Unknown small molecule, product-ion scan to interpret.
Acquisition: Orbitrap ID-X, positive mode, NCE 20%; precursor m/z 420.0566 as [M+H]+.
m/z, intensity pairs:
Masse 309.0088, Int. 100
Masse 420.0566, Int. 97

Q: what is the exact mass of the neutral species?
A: 419.0507
Q: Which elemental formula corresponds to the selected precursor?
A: C19H16ClFN3O3S+
Q: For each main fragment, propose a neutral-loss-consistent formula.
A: 309.0088 C13H10ClN2O3S+
Q: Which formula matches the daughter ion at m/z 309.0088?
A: C13H10ClN2O3S+
Q: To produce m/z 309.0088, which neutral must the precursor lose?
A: C6H6FN
Q: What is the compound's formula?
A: C19H15ClFN3O3S
Q: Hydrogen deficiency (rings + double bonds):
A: 13
Q: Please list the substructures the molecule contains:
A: aniline nitrogen; sulfonamide; urea; benzene ring; aryl fluoride; aryl chloride
Q: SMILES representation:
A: O=C(Nc1ccc(Cl)cc1)Nc1ccc(S(=O)(=O)Nc2ccc(F)cc2)cc1
